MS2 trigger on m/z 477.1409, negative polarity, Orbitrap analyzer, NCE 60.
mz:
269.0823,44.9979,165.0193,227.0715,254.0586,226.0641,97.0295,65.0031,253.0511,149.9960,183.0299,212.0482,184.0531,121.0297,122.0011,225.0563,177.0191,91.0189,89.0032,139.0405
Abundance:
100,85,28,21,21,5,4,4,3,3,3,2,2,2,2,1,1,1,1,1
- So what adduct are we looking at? [M+HCOO]-
- Exact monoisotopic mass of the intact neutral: 432.1420
- Composition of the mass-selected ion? C23H25O11-
- Note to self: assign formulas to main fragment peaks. 269.0823 C16H13O4-, 254.0586 C15H10O4-, 227.0715 C14H11O3-, 165.0193 C8H5O4-, 44.9979 CHO2-
- formula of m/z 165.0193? C8H5O4-
- Which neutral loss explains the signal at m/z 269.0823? C7H12O7
- Which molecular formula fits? C22H24O9
- What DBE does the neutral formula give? 11
- Functional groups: ketone; alcohol; methoxy; glycoside; benzene ring
- Structure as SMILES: COc1cc(OC2OC(CO)C(O)C(O)C2O)cc2c1C(=O)CC(c1ccccc1)O2
- Title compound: 5-MethoxyPinocembroside
